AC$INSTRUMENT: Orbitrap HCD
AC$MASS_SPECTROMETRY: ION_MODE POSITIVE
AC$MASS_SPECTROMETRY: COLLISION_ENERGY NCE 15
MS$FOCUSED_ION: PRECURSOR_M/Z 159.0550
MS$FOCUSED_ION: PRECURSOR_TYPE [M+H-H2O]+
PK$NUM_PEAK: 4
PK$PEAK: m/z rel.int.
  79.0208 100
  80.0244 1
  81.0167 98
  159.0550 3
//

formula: C9H8N2O2
precursor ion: C9H7N2O+
smiles: Cc1ccc2[nH]nc(C(=O)O)c2c1
